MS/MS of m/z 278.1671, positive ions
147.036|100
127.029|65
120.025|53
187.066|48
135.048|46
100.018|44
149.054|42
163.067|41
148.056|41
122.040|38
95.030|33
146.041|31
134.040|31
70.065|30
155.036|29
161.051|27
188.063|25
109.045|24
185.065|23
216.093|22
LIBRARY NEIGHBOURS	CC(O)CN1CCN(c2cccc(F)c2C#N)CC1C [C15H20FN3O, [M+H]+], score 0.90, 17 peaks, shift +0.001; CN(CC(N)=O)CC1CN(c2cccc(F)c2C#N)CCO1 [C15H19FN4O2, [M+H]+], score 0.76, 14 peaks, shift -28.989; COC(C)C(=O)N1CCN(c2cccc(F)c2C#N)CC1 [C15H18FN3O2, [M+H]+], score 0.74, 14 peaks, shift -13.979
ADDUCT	[M+H]+
NEUTRAL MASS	277.1590
FORMULA	C15H20FN3O
FRAGMENTS	147.036 C8H4FN2+; 127.029 C8H3N2+; 120.025 C7H3FN+
SMILES	COCCN1CCN(c2cccc(F)c2C#N)CC1C
NAME	2-fluoro-6-[4-(2-methoxyethyl)-3-methylpiperazin-1-yl]benzonitrile
INSTRUMENT	Bruker timsTOF Pro 2
COLLISION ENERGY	60 eV
CCS	163.8
